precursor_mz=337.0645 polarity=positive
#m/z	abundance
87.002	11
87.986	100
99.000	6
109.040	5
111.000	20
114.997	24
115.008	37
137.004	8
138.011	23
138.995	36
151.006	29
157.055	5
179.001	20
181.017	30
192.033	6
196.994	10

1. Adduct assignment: [M+H]+
2. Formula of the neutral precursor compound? C13H13ClN6OS
3. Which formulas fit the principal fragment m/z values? 196.994 C8H6ClN2S+; 179.001 C8H4ClN2O+; 157.055 C5H9N4S+; 151.006 C7H4ClN2+; 115.008 C2H3N4S+; 114.997 C3H3N2OS+; 111.000 C6H4Cl+; 87.002 C2H3N2S+
4. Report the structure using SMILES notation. CCCn1nnnc1CSc1nnc(-c2ccccc2Cl)o1
5. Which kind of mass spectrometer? Bruker timsTOF Pro 2
6. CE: 40 eV
